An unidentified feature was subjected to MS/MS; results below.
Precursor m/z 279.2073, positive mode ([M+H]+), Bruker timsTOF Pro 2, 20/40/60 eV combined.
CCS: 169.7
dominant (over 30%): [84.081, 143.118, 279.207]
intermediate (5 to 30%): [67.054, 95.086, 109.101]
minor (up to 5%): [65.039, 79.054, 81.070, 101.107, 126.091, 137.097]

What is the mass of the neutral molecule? 278.1994
Deduce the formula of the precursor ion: C16H27N2O2+
Base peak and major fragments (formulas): 143.118 C7H15N2O+, 109.101 C8H13+, 84.081 C5H10N+
Suggest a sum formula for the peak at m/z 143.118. C7H15N2O+
Proposed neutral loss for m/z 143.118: C9H12O
Informative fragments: 84.081 = tetrahydropyridinium (piperidine type)
Suggest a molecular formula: C16H26N2O2
Calculate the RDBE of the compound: 5
Present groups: amide; piperidine
Structural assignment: CC(=O)NC1CCN(C(=O)CC2CC3CCC2C3)CC1
